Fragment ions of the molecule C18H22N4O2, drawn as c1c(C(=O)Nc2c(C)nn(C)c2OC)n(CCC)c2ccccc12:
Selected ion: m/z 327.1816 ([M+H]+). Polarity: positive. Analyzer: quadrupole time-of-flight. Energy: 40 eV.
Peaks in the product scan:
117.058 (13), 118.066 (35), 130.066 (10), 136.051 (9), 140.082 (11), 143.074 (3), 144.045 (8), 153.054 (32), 158.097 (13), 160.113 (14), 168.077 (100), 186.092 (49)
